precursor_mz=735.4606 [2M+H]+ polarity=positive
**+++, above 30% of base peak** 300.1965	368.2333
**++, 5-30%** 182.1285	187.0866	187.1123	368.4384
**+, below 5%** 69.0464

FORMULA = C22H29N3O2
SMILES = c1cncn1CC1CC(O)C(NC(=O)CCCc2ccc(C3CC3)cc2)C1
INSTRUMENT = Bruker timsTOF Pro 2
COLLISION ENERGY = 60 eV
CCS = 270.3
